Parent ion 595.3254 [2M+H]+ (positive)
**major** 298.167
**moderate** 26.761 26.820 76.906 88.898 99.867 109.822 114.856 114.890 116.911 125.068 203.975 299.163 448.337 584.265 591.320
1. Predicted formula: C16H19N5O
2. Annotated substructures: amide; benzene ring; indole
3. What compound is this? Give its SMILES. Cc1ccc2[nH]c(C(=O)NCc3nnc(C)n3C)cc2c1C
4. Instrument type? Bruker timsTOF Pro 2
5. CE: 20 eV
6. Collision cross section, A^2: 285.2
